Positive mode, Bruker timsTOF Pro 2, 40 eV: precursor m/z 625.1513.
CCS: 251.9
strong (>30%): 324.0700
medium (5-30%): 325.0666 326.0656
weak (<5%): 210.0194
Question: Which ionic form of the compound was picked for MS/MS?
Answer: [2M+Na]+
Question: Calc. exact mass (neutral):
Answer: 301.0806
Question: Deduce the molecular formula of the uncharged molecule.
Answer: C13H19NO3S2
Question: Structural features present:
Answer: methoxy; sulfonamide; thioether; benzene ring
Question: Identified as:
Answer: 4-methoxy-N-{[1-(methylsulfanyl)cyclobutyl]methyl}benzene-1-sulfonamide
Question: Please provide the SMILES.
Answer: COc1ccc(S(=O)(=O)NCC2(SC)CCC2)cc1
